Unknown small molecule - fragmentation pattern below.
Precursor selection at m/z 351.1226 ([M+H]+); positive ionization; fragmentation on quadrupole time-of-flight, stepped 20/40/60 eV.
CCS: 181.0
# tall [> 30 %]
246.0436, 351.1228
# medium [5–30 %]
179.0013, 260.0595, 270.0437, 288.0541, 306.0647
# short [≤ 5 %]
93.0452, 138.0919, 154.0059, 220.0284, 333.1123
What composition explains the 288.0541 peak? C14H11ClN3O2+. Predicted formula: C16H19ClN4O3. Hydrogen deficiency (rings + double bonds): 9. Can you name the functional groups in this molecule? amide, phenol, alcohol, aniline nitrogen, benzene ring, pyrrolidine, pyrimidine. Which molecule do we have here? rac-2-[(3R,4S)-1-(7-chloro-4-hydroxyquinazolin-2-yl)-4-hydroxypyrrolidin-3-yl]-N,N-dimethylacetamide. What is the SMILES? CN(C)C(=O)CC1CN(c2nc(O)c3ccc(Cl)cc3n2)CC1O.
